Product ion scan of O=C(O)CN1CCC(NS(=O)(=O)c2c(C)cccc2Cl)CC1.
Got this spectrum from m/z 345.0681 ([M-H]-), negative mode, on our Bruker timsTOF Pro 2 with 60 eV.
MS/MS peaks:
strong (>30%): 77.9648 [NO2S-]
medium (5-30%): 63.9617 [O2S-] 64.9702 [HO2S-] 90.0441 91.0561 [C7H7-] 116.0494 135.9977 139.0864 [C7H11N2O-] 141.0131 [C5H5N2OS-] 143.9759 203.9852
weak (<5%): 134.0116 203.9941
Ion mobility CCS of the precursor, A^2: 185.2
